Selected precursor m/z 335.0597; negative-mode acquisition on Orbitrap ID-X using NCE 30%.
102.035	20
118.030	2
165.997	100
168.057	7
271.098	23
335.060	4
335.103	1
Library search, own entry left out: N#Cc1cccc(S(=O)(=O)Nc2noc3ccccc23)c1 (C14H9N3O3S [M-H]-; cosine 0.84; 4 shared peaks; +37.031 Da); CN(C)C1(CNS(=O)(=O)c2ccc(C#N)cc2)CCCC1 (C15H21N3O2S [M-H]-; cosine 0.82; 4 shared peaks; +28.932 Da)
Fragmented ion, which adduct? [M-H]-
If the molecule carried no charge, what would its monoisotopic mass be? 336.0681
Formulas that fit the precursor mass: C8H18ClFN4O5S (-0.2 ppm), C17H12N4O2S (-3.3 ppm), C14H14Cl2N6 (+3.8 ppm), C9H14ClFN8OS (-4.2 ppm); 55 CHNOPSFCl formulas within 5 ppm
Elemental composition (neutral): C17H12N4O2S
Class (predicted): Sulfanilides
Give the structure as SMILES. Cc1ccc(NS(=O)(=O)c2cccc(C#N)c2)c2[nH]cc(C#N)c12
